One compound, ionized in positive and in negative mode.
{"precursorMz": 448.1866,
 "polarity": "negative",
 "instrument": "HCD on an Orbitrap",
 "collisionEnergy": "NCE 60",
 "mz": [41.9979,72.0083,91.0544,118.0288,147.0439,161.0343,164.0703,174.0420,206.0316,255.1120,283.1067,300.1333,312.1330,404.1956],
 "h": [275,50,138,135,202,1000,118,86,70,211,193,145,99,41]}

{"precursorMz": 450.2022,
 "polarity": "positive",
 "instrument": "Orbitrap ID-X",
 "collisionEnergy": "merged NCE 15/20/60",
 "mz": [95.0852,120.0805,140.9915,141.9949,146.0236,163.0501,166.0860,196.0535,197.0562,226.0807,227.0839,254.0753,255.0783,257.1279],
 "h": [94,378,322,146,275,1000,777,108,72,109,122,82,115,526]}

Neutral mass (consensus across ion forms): 449.1939 from 448.1866 as [M-H]-, 449.1949 from 450.2022 as [M+H]+
Proposed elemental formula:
C25H27N3O5
Fragment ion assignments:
from the [M+H]+ precursor, 257.1279 C15H17N2O2+; 166.0860 C9H12NO2+; 163.0501 C8H7N2O2+; 146.0236 C8H4NO2+; 120.0805 C8H10N+
Deduced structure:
O=C(NC(Cc1ccccc1)C(=O)O)C1CCC(Cn2c(=O)[nH]c3ccccc3c2=O)CC1
